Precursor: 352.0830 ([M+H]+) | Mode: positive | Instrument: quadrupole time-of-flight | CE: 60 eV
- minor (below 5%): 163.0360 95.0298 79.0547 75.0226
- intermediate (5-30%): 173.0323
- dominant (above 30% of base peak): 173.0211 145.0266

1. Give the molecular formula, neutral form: C14H16F3NO4S
2. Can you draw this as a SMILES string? O=C(NCC1(O)CCS(=O)(=O)CC1)c1cccc(C(F)(F)F)c1
